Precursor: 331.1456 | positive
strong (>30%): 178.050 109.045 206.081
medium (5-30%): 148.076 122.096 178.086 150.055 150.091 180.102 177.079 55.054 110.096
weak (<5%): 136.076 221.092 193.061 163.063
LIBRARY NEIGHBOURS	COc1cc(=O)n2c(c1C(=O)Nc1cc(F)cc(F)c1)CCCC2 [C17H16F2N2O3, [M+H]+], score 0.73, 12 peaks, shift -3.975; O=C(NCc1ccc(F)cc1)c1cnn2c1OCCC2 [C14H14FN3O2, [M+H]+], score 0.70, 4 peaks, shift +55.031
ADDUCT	[M+H]+
FORMULA	C18H19FN2O3
FRAGMENTS	206.081 C11H12NO3+, 178.050 C9H8NO3+, 109.045 C7H6F+
DIAGNOSTIC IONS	109.045 = fluorobenzyl
SMILES	COc1cc(=O)n2c(c1C(=O)NCc1ccc(F)cc1)CCCC2
INSTRUMENT	Orbitrap ID-X
COLLISION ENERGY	60% (normalized)
